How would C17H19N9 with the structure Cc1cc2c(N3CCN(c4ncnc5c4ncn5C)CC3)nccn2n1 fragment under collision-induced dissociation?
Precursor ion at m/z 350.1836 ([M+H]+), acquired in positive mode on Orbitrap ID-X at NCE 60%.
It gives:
strong (>30%): 175.0979 176.0930
medium (5-30%): 201.1135 202.1088 149.0820 134.0711 147.0663 44.0493
weak (<5%): 135.0663 133.0507 120.0554 107.0601
